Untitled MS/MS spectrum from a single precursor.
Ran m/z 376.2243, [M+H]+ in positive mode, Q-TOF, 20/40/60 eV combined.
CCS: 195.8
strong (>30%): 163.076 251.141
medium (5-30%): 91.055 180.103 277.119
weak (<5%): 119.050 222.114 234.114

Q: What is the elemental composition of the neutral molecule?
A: C20H29N3O4
Q: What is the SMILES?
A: O=C(CCNC(=O)NC1CCCCC1)NCCc1ccc2c(c1)OCCO2
